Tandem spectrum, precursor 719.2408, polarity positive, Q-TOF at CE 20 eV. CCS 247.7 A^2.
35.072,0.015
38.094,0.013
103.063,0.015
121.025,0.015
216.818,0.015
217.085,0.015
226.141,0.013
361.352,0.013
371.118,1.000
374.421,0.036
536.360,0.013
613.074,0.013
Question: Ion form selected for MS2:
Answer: [2M+Na]+
Question: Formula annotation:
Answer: C16H20N4O3S
Question: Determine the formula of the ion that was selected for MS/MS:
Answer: C32H40N8NaO6S2+
Question: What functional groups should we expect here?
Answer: ester, methoxy, urea, benzene ring
Question: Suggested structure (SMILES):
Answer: COC(=O)CCCc1nnc(NC(=O)NCc2ccc(C)cc2)s1
Question: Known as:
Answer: methyl 4-[5-({[(4-methylphenyl)methyl]carbamoyl}amino)-1,3,4-thiadiazol-2-yl]butanoate
